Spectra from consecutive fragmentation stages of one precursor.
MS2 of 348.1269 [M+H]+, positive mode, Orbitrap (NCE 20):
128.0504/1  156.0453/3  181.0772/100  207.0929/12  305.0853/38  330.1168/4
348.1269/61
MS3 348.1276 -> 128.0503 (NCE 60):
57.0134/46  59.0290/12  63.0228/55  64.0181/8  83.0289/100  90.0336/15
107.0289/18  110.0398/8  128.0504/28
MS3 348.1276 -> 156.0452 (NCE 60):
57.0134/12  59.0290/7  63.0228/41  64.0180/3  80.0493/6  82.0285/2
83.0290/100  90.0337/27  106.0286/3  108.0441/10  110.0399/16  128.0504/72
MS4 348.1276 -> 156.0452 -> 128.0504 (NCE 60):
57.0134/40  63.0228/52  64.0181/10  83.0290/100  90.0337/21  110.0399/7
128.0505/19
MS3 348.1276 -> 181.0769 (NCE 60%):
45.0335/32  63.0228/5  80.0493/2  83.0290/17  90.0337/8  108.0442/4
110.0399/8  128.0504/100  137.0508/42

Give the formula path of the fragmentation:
C18H20ClFN3O+ -(C8H14ClFN2)-> C10H6NO+ -(CO)-> C9H6N+
C18H20ClFN3O+ -(C9H10ClN)-> C9H10FN2O+
Q: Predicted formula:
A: C18H19ClFN3O
Q: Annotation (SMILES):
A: Cc1cc(C(=O)N2CCN(c3cc(Cl)ccc3C)CC2)ncc1F
